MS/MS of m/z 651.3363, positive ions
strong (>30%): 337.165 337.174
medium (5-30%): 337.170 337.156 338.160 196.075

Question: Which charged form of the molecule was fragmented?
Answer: [2M+Na]+
Question: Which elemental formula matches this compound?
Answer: C17H22N4O2
Question: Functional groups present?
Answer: amide; methoxy; aniline nitrogen; benzene ring; pyrazole
Question: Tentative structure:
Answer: COc1cccc2c1N(CC(=O)Nc1cc(C)nn1C)CCC2
Question: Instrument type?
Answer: Bruker timsTOF Pro 2
Question: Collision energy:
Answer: 60 eV
Question: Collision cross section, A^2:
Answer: 253.6
